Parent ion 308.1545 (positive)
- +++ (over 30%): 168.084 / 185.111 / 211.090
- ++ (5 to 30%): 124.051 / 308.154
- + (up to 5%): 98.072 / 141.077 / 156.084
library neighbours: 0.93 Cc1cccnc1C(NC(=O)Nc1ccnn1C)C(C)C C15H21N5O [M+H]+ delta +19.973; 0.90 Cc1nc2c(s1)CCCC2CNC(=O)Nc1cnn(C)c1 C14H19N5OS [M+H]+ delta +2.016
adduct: [M+H]+
formula: C14H21N5OS
smiles: Cn1cc(NC(=O)NCCc2nc(C(C)(C)C)cs2)cn1
instrument: Bruker timsTOF Pro 2
collision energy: 20 eV
ccs: 177.4
